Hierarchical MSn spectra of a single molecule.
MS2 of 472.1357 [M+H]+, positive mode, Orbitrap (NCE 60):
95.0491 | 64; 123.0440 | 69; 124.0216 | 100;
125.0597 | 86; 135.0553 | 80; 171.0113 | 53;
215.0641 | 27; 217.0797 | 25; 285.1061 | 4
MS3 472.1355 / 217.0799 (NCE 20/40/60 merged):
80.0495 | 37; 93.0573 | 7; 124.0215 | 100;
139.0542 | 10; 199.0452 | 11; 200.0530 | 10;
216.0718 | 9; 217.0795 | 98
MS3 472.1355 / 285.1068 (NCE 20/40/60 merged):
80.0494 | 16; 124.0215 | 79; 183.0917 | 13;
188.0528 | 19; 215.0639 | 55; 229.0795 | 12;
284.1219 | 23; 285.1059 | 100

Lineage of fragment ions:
C23H26N3O4S2+, minus C11H13NO4S gives C12H13N2S+
C23H26N3O4S2+, minus C7H9NO3S gives C16H17N2OS+
Proposed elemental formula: C23H25N3O4S2. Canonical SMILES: O=S(=O)(NCCCC(=O)Nc1ccc(Sc2ccc(N)cc2)cc1)c1ccc(OC)cc1. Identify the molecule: BI-6C9.
